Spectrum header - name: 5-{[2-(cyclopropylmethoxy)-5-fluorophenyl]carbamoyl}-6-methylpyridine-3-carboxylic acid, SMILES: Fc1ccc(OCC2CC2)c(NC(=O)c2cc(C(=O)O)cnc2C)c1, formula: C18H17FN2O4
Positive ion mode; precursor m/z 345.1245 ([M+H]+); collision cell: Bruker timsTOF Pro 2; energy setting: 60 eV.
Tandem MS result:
strong [>30%] at m/z 80.051	108.045	120.045	136.040	137.048	164.035.
medium [5-30%] at m/z 92.050	200.051.
